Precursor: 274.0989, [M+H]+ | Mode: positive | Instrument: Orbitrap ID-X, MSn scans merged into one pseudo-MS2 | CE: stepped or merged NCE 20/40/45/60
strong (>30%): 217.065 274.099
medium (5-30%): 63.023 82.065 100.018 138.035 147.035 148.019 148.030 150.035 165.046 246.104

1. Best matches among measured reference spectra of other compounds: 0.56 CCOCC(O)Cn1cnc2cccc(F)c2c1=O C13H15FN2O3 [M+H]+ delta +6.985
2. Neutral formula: C14H12FN3O2
3. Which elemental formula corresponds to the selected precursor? C14H13FN3O2+
4. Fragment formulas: 246.104 C13H13FN3O+, 165.046 C8H6FN2O+, 148.019 C8H3FNO+, 147.035 C8H4FN2+, 82.065 C5H8N+
5. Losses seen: CO (carbon monoxide) to 246.104
6. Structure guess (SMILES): CCCc1nc(-c2nc3cccc(F)c3c(=O)[nH]2)co1
